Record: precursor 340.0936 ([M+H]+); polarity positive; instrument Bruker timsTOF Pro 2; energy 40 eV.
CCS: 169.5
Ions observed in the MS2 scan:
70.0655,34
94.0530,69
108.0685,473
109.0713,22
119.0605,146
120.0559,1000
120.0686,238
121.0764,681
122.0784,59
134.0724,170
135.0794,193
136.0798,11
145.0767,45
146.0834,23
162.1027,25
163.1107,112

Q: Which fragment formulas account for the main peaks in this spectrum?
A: 121.0764 C7H9N2+, 120.0686 C7H8N2+, 120.0559 C6H6N3+, 119.0605 C7H7N2+, 108.0685 C6H8N2+
Q: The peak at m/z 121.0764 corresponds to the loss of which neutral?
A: C8H7F2NO2S
Q: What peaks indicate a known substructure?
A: 70.0655 = pyrrolinium (proline/pyrrolidine immonium)
Q: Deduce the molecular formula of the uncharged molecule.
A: C15H15F2N3O2S
Q: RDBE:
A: 9
Q: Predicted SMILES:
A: O=S(=O)(Nc1cccnc1N1CCCC1)c1cc(F)ccc1F
